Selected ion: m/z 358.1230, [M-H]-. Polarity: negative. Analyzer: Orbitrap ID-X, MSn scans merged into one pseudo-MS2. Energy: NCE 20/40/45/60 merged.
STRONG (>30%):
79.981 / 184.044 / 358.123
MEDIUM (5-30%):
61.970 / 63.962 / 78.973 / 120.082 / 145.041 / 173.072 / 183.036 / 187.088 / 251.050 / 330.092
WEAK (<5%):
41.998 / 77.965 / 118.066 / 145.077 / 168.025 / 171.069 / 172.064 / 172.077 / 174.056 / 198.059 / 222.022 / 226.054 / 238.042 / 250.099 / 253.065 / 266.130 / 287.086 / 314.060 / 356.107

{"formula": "C18H21N3O3S", "groups": "amide, sulfonamide, benzene ring, pyridine, pyrrolidine", "smiles": "Cc1cc(S(N)(=O)=O)cc(C(=O)N2CCCC2c2ccncc2)c1C"}
